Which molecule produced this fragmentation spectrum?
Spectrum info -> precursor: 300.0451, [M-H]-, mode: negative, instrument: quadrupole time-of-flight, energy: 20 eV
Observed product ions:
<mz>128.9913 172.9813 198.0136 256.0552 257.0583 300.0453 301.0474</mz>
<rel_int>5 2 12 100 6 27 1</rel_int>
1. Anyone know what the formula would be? C13H13ClFNO4
2. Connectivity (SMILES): O=C(O)CC1COCCN1C(=O)c1ccc(F)c(Cl)c1
